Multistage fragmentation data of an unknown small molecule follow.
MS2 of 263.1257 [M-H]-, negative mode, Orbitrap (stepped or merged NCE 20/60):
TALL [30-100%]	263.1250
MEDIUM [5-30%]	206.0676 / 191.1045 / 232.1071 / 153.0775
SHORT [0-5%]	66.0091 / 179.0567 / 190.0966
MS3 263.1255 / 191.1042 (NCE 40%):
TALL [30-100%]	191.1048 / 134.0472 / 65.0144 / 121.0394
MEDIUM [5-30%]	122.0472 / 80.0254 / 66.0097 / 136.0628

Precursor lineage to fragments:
C11H15N6O2-, minus C3H4O2 gives C8H11N6-
What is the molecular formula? C11H16N6O2
SMILES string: COCc1cc(=O)n2[nH]c(N3CCNCC3)nc2n1
